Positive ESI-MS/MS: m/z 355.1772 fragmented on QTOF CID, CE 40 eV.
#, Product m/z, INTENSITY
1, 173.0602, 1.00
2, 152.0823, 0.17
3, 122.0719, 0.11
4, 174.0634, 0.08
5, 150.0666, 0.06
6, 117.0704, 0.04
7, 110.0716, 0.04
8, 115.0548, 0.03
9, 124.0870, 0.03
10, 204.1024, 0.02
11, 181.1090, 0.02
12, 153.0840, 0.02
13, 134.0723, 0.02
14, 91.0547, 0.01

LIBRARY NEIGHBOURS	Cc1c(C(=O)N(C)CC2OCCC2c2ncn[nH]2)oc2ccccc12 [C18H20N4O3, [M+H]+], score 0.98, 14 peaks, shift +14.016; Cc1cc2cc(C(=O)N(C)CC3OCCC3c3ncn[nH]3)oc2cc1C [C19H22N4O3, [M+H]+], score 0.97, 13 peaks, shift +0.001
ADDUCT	[M+H]+
NEUTRAL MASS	354.1692
FORMULA	C19H22N4O3
PRECURSOR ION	C19H23N4O3+
NAME	N,3,7-trimethyl-N-{[(2S,3S)-3-(1H-1,2,4-triazol-5-yl)oxolan-2-yl]methyl}-1-benzofuran-2-carboxamide
SMILES	Cc1c(C(=O)N(C)CC2OCCC2c2ncn[nH]2)oc2c(C)cccc12
